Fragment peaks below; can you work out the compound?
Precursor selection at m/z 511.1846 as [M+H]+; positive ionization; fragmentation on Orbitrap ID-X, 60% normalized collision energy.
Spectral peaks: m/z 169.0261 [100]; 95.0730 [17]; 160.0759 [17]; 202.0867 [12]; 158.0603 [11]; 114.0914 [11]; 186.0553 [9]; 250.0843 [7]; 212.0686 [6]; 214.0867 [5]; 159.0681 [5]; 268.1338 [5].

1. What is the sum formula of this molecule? C28H25F3N2O4
2. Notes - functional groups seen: carboxylic acid; ketone; methoxy; tertiary amine; benzene ring; pyridine; piperidine
3. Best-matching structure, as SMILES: COc1ccc2nccc(C(=O)CCC3CCN(CC#Cc4cc(F)cc(F)c4F)CC3C(=O)O)c2c1
